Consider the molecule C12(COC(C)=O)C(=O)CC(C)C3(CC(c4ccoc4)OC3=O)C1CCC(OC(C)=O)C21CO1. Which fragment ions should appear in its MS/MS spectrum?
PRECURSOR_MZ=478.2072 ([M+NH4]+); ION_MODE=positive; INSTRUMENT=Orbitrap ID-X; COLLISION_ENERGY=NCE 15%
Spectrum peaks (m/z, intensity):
intense, > 30 %: 311.128,341.139,401.160
moderate, 5–30 %: 265.122,323.128,359.149,371.149,461.181
faint, ≤ 5 %: 215.107,217.086,243.102,295.133,313.144,329.139,353.139,383.149
